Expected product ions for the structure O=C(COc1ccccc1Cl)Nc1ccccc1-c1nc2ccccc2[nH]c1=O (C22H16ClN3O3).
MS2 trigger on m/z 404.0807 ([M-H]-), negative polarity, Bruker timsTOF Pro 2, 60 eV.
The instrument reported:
Peak m/z,Height,assignment
126.012,4,
126.996,19,C6H4ClO-
132.033,5,
208.089,9,C13H10N3-
218.073,100,C14H8N3-
236.084,2,
Collision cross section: 193.2
